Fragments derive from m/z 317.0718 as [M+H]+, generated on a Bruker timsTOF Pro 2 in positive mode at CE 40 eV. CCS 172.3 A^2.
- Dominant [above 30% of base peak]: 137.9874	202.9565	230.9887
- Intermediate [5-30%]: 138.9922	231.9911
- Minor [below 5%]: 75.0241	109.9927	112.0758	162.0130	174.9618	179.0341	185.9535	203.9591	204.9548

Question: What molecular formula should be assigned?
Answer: C13H17ClN2O3S
Question: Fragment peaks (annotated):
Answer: 230.9887 C9H8ClO3S+, 202.9565 C7H4ClO3S+, 174.9618 C6H4ClO2S+, 137.9874 C7H3ClO+
Question: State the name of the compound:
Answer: (3R)-1-[2-chloro-5-(ethanesulfonyl)benzoyl]pyrrolidin-3-amine
Question: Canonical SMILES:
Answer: CCS(=O)(=O)c1ccc(Cl)c(C(=O)N2CCC(N)C2)c1
